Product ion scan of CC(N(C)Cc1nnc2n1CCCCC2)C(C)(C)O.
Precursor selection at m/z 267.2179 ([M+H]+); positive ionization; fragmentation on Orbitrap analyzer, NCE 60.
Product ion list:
- > 30 %: 44.0493, 69.0695, 87.0800, 100.1116, 130.1223, 138.1022
- 5–30 %: 45.0333, 72.0804, 96.0552, 112.1117
- ≤ 5 %: 41.0384, 85.0883
